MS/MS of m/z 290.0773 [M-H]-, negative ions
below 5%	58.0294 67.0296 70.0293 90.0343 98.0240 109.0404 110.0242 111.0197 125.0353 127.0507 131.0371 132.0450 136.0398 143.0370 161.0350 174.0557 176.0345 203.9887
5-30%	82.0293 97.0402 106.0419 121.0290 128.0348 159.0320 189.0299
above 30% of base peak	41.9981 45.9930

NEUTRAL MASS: 291.0855
FORMULA: C13H13N3O5
FRAGMENTS: 159.0320 C9H5NO2-, 121.0290 C7H5O2-, 82.0293 C4H4NO-, 45.9930 NO2-, 41.9981 CNO-
DIAGNOSTIC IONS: 41.9981 = cyanate
GROUPS: amide; imide; nitro; benzene ring
SMILES: Cc1c(C(=O)NC2CCC(=O)NC2=O)cccc1[N+](=O)[O-]
INSTRUMENT: Orbitrap ID-X
COLLISION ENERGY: NCE 60%
